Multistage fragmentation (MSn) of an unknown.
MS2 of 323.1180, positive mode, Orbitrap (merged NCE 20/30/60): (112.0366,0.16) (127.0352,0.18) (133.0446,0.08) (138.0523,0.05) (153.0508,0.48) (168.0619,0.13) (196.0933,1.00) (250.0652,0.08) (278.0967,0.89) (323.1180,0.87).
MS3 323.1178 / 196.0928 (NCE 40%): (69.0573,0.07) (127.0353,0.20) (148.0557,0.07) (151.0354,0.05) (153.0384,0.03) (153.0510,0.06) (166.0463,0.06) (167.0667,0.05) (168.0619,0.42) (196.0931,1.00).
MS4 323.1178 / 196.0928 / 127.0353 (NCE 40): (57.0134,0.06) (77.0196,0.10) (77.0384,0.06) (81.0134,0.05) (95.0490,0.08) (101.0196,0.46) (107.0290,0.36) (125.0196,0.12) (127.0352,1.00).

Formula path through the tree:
C14H16F5N2O+, minus C3H4F3NO gives C11H12F2N+, minus C4H7N gives C7H5F2+
1. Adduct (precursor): [M+H]+
2. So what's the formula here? C14H15F5N2O
3. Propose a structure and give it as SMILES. NC1CCC(c2cccc(F)c2F)CN(CC(F)(F)F)C1=O
